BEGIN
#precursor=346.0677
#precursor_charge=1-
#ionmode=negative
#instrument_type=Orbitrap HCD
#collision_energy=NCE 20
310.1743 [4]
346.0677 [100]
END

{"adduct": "[M-H]-", "formula": "C16H17N3O2S2", "smiles": "CCc1ccc(NS(=O)(=O)c2cc(-c3ccn[nH]3)sc2C)cc1"}
